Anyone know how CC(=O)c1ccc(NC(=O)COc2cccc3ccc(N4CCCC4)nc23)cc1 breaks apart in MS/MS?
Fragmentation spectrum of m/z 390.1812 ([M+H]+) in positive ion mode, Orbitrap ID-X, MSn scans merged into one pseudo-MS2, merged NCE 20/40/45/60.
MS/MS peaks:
```text
63.023 | 3
89.038 | 8
103.054 | 5
116.049 | 29
117.057 | 5
128.049 | 6
130.065 | 21
131.073 | 26
140.049 | 4
144.044 | 8
156.068 | 18
157.076 | 11
159.068 | 31
185.071 | 100
186.079 | 12
197.107 | 6
213.102 | 4
214.110 | 7
227.118 | 27
390.181 | 26
```
